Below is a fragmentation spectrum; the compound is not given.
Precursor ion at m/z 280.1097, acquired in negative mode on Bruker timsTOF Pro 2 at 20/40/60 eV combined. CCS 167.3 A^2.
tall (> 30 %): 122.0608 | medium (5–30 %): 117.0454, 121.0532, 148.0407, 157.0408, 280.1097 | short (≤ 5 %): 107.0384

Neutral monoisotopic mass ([M-H]-): 280.1097 + 1.0073 = 281.1170 Da
Formula: C16H15N3O2, +2.0 ppm, RDBE 11 (one of 21 candidates at 10 ppm).
Fragment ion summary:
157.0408 C9H5N2O-, loss of C7H9NO
148.0407 C8H6NO2-, loss of C8H8N2
122.0608 C7H8NO-, loss of C9H6N2O
121.0532 C7H7NO-, loss of C9H7N2O
117.0454 C7H5N2-, loss of C9H9NO2
Here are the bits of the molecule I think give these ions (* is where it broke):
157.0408 *C(=O)Cn1ncc2ccccc21
148.0407 *C(=O)Nc1cccc(C)c1O
122.0608 *Nc1cccc(C)c1O
121.0532 *Nc1cccc(C)c1O
Assigned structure Cc1cccc(NC(=O)Cn2ncc3ccccc32)c1O; molecular formula C16H15N3O2.
